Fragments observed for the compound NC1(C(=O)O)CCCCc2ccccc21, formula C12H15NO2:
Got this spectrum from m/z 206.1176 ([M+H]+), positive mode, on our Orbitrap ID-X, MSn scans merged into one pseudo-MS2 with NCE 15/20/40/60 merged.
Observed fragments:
78.0463 <97> [C6H6+]
102.0463 <167> [C8H6+]
128.0619 <869> [C10H8+]
143.0854 <999> [C11H11+]
145.0647 <103> [C10H9O+]
145.1012 <87> [C11H13+]
161.0960 <72> [C11H13O+]
189.0910 <149> [C12H13O2+]
